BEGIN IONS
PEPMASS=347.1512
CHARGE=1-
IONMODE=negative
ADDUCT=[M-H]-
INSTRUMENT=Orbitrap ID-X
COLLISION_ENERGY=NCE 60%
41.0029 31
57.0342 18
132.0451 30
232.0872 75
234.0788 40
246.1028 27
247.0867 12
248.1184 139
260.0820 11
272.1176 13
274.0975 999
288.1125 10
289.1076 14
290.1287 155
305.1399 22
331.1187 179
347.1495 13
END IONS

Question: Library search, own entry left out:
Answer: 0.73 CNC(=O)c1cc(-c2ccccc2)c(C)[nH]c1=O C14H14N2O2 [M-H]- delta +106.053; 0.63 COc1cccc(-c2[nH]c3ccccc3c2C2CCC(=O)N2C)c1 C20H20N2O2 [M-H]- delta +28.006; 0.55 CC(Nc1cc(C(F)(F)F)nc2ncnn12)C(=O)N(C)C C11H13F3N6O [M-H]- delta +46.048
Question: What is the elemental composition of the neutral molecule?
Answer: C20H20N4O2
Question: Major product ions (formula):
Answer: 331.1187 C19H15N4O2-; 290.1287 C18H16N3O-; 274.0975 C17H12N3O-; 248.1184 C16H14N3-; 232.0872 C15H10N3-
Question: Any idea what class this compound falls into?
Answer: Pyridines and derivatives / Bipyridines and oligopyridines
Question: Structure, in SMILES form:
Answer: CCc1c(-c2ccc(C(=O)NC)nc2)cnc(N)c1-c1ccc(O)cc1
